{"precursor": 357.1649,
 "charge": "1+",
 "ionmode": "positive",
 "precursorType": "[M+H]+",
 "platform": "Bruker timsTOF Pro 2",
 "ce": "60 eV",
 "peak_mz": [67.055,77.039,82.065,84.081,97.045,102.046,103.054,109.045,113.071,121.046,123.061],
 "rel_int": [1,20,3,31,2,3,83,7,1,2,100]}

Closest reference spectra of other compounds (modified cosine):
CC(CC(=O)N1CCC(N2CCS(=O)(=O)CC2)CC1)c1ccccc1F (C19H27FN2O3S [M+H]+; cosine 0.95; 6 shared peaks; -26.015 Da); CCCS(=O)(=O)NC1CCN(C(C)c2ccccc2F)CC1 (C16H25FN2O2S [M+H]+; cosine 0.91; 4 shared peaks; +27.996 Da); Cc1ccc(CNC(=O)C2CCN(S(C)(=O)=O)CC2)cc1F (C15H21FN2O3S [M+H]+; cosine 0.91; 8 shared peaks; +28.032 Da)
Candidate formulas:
C17H25FN2O3S (+1.8 ppm), C13H24N8S2 (+3.1 ppm), C11H26Cl2N8O (-8.5 ppm), C13H27ClFN4O2P (+9.0 ppm); 70 CHNOPSFCl formulas within 10 ppm
Molecular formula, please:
C17H25FN2O3S
Translate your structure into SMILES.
O=S(C)(=O)N(C)C1CCN(C(=O)CC(C)c2ccc(F)cc2)CC1
Proposed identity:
N-{1-[3-(4-fluorophenyl)butanoyl]piperidin-4-yl}-N-methylmethanesulfonamide
